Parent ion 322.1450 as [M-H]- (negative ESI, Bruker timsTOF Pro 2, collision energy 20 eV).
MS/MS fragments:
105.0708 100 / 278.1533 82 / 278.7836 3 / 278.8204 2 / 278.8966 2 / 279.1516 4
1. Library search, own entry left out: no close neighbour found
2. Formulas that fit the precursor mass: C20H21NO3 (+0.4 ppm), C17H22FNO4 (-3.1 ppm), C15H21F4NO2 (+4.4 ppm), C18H18FN5 (-7.3 ppm), C16H17N7O (+8.7 ppm); 33 CHNOPSFCl formulas within 10 ppm
3. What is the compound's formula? C20H21NO3
4. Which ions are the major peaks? 278.1533 C19H20NO-, 105.0708 C8H9-
5. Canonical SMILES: Cc1cccc(CC(=O)N2CCC(C(=O)O)(c3ccccc3)C2)c1
